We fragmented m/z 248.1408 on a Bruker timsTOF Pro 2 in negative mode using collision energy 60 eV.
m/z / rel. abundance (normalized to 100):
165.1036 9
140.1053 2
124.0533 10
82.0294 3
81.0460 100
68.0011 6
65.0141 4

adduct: [M-H]-
neutral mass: 249.1477
fragments: 124.0533 C5H6N3O-; 82.0294 C4H4NO-; 81.0460 C4H5N2-; 65.0141 C3HN2-
formula: C13H19N3O2
rdbe: 6
groups: amide; pyrimidine
smiles: Cc1cc(NC(=O)C2CCCCCC2)nc(=O)[nH]1
